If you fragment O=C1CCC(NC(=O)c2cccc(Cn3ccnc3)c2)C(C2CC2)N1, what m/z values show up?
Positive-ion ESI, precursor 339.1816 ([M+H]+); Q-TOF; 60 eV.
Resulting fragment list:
77.0393,8
89.0389,6
90.0469,7
91.0547,100
94.0657,8
103.0547,9
106.0657,8
108.0812,4
116.0515,5
119.0496,26
122.0604,7
128.0626,5
130.0657,7
134.0607,10
156.0685,4
157.0751,4
Collision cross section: 179.2
